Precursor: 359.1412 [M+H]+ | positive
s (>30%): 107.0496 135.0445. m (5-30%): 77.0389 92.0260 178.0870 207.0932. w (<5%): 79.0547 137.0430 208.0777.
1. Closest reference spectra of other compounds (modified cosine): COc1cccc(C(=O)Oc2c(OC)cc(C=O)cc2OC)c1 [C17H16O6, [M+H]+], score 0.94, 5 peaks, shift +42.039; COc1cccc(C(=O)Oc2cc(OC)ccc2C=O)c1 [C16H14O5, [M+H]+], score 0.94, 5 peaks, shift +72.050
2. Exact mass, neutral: 358.1329
3. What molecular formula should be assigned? C19H19FN2O4
4. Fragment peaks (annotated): 135.0445 C8H7O2+, 107.0496 C7H7O+, 77.0389 C6H5+
5. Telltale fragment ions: 135.0445 = methylenedioxybenzyl or methoxybenzoyl, 77.0389 = phenyl
6. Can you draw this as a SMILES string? COc1cccc(C(=O)NCCNC(=O)C2Cc3cc(F)ccc3O2)c1
7. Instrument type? Bruker timsTOF Pro 2
8. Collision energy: 40 eV
9. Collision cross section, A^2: 190.9
